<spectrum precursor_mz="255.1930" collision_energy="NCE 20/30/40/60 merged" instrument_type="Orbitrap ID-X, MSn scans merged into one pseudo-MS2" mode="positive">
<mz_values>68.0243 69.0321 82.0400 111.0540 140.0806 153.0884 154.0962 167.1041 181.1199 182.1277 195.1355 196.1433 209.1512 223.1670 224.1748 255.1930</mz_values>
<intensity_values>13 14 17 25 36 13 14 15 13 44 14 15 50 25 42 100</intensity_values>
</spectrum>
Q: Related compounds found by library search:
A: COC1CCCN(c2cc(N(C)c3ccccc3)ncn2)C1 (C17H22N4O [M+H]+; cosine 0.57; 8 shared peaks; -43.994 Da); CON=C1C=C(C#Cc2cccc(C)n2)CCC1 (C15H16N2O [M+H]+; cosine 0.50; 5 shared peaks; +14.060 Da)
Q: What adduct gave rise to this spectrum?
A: [M+H]+
Q: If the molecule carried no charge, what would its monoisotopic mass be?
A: 254.1855
Q: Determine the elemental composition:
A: C11H22N6O
Q: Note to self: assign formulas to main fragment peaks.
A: 224.1748 C10H20N6+; 223.1670 C10H19N6+; 209.1512 C9H17N6+; 195.1355 C8H15N6+; 167.1041 C6H11N6+; 154.0962 C5H10N6+; 153.0884 C5H9N6+; 140.0806 C4H8N6+
Q: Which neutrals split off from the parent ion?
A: CH4O (methanol) to 223.1670
Q: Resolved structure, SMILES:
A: CCCNc1nc(NCCC)nc(N(C)OC)n1
